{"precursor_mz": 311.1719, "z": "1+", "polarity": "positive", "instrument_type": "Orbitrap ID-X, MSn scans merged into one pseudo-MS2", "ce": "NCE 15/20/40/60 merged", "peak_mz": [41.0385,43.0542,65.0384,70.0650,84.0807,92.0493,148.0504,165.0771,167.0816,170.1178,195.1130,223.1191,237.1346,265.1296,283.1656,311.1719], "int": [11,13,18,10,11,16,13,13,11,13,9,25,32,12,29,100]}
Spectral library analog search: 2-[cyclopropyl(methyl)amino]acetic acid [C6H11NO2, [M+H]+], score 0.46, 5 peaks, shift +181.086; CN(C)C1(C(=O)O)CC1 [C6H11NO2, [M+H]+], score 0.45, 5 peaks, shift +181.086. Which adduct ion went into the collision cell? [M+H]+. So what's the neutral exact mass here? 310.1641. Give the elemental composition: C14H22N4O4. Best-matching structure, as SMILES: C1(c2n[nH]nc2C(=O)OCC)CCCN1C(=O)COCCC.
